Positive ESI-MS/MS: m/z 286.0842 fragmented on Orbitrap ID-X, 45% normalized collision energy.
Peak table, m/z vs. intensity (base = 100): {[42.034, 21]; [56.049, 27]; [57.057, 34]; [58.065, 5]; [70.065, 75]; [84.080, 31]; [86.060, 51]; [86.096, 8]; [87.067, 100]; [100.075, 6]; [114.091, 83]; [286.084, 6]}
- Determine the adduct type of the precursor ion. [M+H]+
- Label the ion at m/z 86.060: C4H8NO+
- Neutral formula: C13H16ClNO4
- Annotated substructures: carboxylic acid; tertiary amine; benzene ring; morpholine; aryl chloride
- Please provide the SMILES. O=C(O)c1ccc(OCCN2CCOCC2)c(Cl)c1
